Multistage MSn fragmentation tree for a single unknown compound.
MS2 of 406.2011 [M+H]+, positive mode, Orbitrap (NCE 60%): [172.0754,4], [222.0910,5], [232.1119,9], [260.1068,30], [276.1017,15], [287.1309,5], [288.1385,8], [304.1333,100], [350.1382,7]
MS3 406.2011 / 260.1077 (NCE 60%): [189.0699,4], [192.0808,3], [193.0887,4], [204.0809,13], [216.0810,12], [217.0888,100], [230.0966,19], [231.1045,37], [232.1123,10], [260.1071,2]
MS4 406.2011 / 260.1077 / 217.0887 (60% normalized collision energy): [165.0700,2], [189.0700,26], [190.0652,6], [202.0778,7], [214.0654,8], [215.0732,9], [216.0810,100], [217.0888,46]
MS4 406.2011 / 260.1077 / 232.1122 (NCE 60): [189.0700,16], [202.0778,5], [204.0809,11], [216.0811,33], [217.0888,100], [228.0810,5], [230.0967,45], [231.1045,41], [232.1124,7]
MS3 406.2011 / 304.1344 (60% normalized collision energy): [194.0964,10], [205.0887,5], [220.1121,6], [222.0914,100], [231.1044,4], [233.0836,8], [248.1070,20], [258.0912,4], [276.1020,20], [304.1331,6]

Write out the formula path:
C25H28NO4+, minus C7H14O3 gives C18H14NO+, minus C2H3O gives C16H11N+
C25H28NO4+, minus C7H14O3 gives C18H14NO+, minus CO gives C17H14N+
C25H28NO4+, minus C5H10O2 gives C20H18NO2+
- Deduce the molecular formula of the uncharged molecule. C25H27NO4
- Resolved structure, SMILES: Cc1nc2ccccc2c(-c2ccc3c(c2)CCCO3)c1C(OC(C)(C)C)C(=O)O
